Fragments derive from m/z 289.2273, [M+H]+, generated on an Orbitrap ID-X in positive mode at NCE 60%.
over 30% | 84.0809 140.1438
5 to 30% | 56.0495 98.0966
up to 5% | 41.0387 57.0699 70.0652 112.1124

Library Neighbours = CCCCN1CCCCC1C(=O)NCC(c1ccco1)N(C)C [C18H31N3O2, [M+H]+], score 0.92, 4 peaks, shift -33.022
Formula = C18H28N2O
Fragments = 140.1438 C9H18N+; 98.0966 C6H12N+; 84.0809 C5H10N+; 57.0699 C4H9+; 56.0495 C3H6N+
Smiles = CCCCN1CCCCC1C(=O)Nc1c(C)cccc1C
Name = Levobupivacaine
